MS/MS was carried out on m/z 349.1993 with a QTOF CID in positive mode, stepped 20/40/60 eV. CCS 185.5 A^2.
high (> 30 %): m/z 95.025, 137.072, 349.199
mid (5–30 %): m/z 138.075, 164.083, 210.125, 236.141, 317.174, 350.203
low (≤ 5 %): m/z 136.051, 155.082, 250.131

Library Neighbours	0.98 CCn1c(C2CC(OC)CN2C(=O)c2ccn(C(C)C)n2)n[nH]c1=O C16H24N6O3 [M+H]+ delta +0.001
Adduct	[M+H]+
Neutral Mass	348.1910
Formula	C16H24N6O3
Smiles	CCn1c(C2CC(OC)CN2C(=O)c2cn(C(C)C)cn2)n[nH]c1=O
